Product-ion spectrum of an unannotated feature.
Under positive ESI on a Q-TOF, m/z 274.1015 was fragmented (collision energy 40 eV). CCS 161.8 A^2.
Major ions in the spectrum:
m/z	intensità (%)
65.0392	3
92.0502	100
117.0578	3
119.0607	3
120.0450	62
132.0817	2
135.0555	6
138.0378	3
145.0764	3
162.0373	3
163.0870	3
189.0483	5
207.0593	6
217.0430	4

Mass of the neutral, [M+H]+ basis: 274.1015 - 1.0073 = 273.0942 Da
Within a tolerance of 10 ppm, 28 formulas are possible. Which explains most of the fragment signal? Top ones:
C11H16FN3O2S -1.8 ppm, 96%
C14H15N3OS +2.3 ppm, 100%
C13H17ClFNO2 +3.8 ppm, 90%
C11H13F2N3O3 +6.3 ppm, 95%
C11H19N3OS2 -10.0 ppm, 90%
Assigned: C14H15N3OS; ppm error +2.3; rings + double bonds 9.
Annotated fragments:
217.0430 C11H9N2OS+, loss of C3H7N
138.0378 C7H8NS+, loss of C7H8N2O
135.0555 C7H7N2O+, loss of C7H9NS
120.0450 C7H6NO+, loss of C7H10N2S
92.0502 C6H6N+, loss of C8H10N2OS
Likely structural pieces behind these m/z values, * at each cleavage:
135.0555 *N(*)C(=O)c1ccc(C)nc1
120.0450 *C(=O)c1ccc(C)nc1
92.0502 *c1ccc(C)nc1
Everything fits Cc1ccc(C(=O)N(c2nc(C)cs2)C2CC2)cn1, a C14H15N3OS molecule.
